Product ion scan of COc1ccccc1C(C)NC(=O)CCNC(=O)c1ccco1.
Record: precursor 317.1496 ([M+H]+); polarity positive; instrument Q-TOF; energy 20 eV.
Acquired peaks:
MAJOR (above 30% of base peak)	135.081 [C9H11O+]
MODERATE (5-30%)	166.051 [C8H8NO3+], 183.077 [C8H11N2O3+]
MINOR (below 5%)	105.070 [C8H9+]
CCS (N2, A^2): 178.8
